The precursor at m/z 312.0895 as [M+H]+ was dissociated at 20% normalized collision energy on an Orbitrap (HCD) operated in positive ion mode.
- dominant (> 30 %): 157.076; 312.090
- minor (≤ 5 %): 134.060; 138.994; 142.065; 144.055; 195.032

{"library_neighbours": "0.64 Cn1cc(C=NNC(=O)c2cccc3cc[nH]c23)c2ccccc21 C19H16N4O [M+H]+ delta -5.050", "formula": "C17H14ClN3O", "fragments": "195.032 C9H8ClN2O+; 157.076 C10H9N2+", "groups": "amide; benzene ring; indole; aryl chloride", "smiles": "[nH]1ccc2cc(C(C)=NNC(=O)c3ccc(Cl)cc3)ccc12"}
